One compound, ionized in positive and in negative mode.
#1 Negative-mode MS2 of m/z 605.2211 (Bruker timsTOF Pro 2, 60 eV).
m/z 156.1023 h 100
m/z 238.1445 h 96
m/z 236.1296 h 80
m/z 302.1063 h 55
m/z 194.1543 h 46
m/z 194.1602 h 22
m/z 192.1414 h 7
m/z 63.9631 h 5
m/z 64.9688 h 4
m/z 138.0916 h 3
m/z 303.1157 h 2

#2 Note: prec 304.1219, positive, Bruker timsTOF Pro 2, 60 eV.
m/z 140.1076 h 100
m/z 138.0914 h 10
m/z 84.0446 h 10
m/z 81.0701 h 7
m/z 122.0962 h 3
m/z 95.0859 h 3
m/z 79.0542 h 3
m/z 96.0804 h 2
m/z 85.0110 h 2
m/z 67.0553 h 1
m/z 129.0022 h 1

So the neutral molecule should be 303.1142 from 605.2211 as [2M-H]-, 303.1146 from 304.1219 as [M+H]+.
Formula: C13H21NO5S
Fragments: from the [M+H]+ precursor, 140.1076 C8H14NO+; 138.0914 C8H12NO+; 122.0962 C8H12N+; 84.0446 C4H6NO+; 81.0701 C6H9+
Smiles: C1(CCC(=O)O)CCCCN1C(=O)C1CCS(=O)(=O)C1
Name: 3-[1-(1,1-dioxo-1lambda6-thiolane-3-carbonyl)piperidin-2-yl]propanoic acid
